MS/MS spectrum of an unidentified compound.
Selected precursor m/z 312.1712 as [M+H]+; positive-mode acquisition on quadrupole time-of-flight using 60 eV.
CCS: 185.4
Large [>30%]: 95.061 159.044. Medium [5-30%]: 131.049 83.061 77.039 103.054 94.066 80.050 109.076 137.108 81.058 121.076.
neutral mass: 311.1634
formula: C18H21N3O2
smiles: Cc1cccc2c(C(=O)NC(c3cnn(C)c3)C(C)C)coc12
